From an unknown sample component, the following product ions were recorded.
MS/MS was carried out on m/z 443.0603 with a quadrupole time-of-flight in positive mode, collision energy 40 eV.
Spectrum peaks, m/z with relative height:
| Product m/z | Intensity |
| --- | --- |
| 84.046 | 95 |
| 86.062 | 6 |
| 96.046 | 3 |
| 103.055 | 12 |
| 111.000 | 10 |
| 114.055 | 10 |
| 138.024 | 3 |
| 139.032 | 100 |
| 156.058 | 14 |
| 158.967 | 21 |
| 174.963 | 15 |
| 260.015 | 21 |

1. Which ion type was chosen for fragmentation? [M+H]+
2. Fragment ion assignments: 260.015 C10H11ClNO3S+, 139.032 C8H8Cl+, 84.046 C4H6NO+
3. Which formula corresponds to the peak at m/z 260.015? C10H11ClNO3S+
4. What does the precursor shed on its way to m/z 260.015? C9H10ClNO
5. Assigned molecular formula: C19H20Cl2N2O4S
6. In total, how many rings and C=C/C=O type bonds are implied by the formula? 10
7. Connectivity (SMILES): O=C(NCCc1ccc(Cl)cc1)C1CN(S(=O)(=O)c2ccccc2Cl)CCO1
